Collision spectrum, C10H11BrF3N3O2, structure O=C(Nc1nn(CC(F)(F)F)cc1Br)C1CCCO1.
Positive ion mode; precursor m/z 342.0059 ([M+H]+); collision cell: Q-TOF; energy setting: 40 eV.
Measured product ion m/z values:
71.050	95	C4H7O+
96.057	16
122.036	3
144.055	4	C8H6N3+
165.051	48
177.053	3
189.946	8
190.058	4	C7H7F3N3+
199.947	8
202.060	9
216.074	8	C9H9F3N3+
217.044	3
243.970	100	C5H6BrF3N3+
253.954	73	C6H4BrF3N3+
323.995	20	C10H10BrF3N3O+
Ion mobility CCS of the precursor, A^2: 159.9
